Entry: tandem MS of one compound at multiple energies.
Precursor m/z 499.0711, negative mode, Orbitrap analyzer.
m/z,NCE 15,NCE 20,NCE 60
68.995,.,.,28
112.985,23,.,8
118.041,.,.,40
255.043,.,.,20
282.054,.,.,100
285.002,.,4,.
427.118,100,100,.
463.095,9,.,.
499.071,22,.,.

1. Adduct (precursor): [M+Cl]-
2. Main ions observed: 427.118 C22H16ClN8-, 118.041 C6H4N3-
3. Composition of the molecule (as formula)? C22H18Cl2N8
4. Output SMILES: Cc1cnc(-c2cnc(NCCNc3ccc(C#N)cn3)nc2-c2ccc(Cl)cc2Cl)[nH]1
